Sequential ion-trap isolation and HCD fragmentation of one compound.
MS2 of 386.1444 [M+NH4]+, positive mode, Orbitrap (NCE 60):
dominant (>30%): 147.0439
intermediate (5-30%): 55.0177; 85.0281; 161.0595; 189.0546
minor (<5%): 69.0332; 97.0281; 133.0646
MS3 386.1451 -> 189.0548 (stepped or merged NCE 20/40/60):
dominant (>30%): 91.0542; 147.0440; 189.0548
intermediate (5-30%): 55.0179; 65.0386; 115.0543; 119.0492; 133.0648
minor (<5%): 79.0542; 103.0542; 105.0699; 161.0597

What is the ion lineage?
C17H24NO9+ -(C6H15NO6)-> C11H9O3+
1. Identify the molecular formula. C17H20O9
2. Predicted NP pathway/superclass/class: Shikimates and Phenylpropanoids / Coumarins
3. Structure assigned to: Cnidioside A
4. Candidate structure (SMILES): O=C(O)CCc1cc2ccoc2cc1OC1OC(CO)C(O)C(O)C1O
5. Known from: Ruta graveolens
